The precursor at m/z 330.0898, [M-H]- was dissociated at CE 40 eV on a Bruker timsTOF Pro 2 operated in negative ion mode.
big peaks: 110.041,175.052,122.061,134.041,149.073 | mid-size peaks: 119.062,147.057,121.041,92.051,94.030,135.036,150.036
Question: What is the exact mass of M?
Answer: 331.0968
Question: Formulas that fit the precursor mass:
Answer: C16H14FN3O4 (+0.7 ppm), C11H17F4N3O2S (-2.1 ppm), C13H27Cl2NS2 (+2.7 ppm); 69 CHNOPSFCl formulas within 10 ppm
Question: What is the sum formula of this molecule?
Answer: C16H14FN3O4
Question: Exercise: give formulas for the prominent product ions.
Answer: 175.052 C9H7N2O2-, 94.030 C5H4NO-
Question: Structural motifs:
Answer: carboxylic acid; amide; benzene ring; pyrrolidine; aryl fluoride
Question: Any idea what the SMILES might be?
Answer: O=C(O)C1CCCN1C(=O)c1ccc(=O)n(-c2ccc(F)cc2)n1
